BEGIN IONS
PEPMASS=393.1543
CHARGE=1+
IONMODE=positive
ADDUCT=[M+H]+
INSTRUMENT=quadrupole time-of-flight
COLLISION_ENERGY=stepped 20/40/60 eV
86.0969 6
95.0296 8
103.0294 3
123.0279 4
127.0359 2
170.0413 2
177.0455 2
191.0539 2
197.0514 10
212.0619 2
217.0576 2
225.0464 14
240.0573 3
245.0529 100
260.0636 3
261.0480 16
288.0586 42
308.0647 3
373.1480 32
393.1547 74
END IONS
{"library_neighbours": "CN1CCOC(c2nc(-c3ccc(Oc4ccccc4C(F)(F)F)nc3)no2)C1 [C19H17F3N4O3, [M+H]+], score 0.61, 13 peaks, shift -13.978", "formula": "C19H19F3N4O2", "fragments": "373.1480 C19H19F2N4O2+; 288.0586 C14H8F2N3O2+; 86.0969 C5H12N+", "rdbe": "11", "name": "3-methyl-1-(3-{6-[2-(trifluoromethyl)phenoxy]pyridin-3-yl}-1,2,4-oxadiazol-5-yl)butan-1-amine", "smiles": "CC(C)CC(N)c1nc(-c2ccc(Oc3ccccc3C(F)(F)F)nc2)no1"}
